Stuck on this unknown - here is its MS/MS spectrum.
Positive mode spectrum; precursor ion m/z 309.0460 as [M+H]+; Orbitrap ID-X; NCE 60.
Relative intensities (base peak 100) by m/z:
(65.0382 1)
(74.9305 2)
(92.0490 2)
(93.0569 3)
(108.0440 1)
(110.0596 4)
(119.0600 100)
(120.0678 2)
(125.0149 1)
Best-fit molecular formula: C14H13ClN2O2S
Proposed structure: c1(Cl)ccc(C)c(S(=O)(=O)N2Cc3cccnc3C2)c1
